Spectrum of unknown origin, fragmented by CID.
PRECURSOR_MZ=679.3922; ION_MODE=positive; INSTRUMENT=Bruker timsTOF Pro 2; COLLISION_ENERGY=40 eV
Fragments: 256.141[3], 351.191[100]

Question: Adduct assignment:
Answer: [2M+Na]+
Question: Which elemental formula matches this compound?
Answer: C17H24N6O
Question: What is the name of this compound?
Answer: 1-{2-[(3,5-dimethyl-1H-pyrazol-1-yl)methyl]pyrrolidin-1-yl}-3-[(pyrimidin-2-yl)amino]propan-1-one
Question: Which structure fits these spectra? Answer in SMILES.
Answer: C(CNc1ncccn1)C(=O)N1CCCC1Cn1nc(C)cc1C
